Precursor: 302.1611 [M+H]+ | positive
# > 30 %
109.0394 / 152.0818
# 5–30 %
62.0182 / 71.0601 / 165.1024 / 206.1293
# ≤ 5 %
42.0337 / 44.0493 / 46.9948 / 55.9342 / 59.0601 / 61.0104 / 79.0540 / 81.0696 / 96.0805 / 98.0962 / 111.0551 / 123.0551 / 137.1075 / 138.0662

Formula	C15H19N5O2
Fragments	206.1293 C11H16N3O+; 165.1024 C9H13N2O+; 152.0818 C7H10N3O+; 123.0551 C6H7N2O+; 109.0394 C5H5N2O+
Rdbe	9
Smiles	Cn1cnc(N2CCCC(COc3ncccn3)C2)cc1=O
Instrument	Orbitrap ID-X
Collision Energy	NCE 60%
